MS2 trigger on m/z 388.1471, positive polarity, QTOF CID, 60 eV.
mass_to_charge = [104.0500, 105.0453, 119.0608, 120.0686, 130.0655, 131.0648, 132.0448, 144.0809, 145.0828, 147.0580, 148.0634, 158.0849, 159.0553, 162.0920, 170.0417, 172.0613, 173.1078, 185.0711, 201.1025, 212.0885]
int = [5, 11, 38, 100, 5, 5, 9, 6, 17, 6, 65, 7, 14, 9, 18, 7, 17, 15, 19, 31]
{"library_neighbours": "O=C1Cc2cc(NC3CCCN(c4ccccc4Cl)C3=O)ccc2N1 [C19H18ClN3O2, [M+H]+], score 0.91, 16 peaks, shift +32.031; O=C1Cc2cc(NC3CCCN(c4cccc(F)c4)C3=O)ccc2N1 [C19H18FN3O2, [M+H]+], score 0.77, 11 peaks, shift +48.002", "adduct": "[M+H]+", "formula": "C20H19F2N3O3", "fragments": "148.0634 C8H8N2O+, 120.0686 C7H8N2+, 119.0608 C7H7N2+", "groups": "lactam; aniline nitrogen; benzene ring", "smiles": "O=C1Cc2cc(NC3CCCN(c4ccc(OC(F)F)cc4)C3=O)ccc2N1"}
